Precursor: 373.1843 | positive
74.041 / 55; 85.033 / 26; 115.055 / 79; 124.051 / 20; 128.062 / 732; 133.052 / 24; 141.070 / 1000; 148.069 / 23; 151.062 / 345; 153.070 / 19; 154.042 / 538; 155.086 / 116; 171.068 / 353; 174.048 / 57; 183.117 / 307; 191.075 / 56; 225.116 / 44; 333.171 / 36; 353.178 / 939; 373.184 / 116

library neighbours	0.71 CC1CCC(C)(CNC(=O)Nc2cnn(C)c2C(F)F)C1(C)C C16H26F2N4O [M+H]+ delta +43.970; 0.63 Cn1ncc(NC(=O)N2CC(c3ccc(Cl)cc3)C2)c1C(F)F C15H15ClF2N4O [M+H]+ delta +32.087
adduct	[M+H]+
formula	C20H22F2N4O
fragments	353.178 C20H22FN4O+, 333.171 C20H21N4O+, 225.116 C10H14FN4O+, 191.075 C6H9F2N4O+, 174.048 C6H6F2N3O+, 171.068 C6H8FN4O+, 154.042 C6H5FN3O+, 151.062 C6H7N4O+
name	3-[5-(difluoromethyl)-1-methyl-1H-pyrazol-4-yl]-1-[2-methyl-2-(naphthalen-2-yl)propyl]urea
smiles	Cn1ncc(NC(=O)NCC(C)(C)c2ccc3ccccc3c2)c1C(F)F
instrument	Bruker timsTOF Pro 2
collision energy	20/40/60 eV combined
ccs	183.5
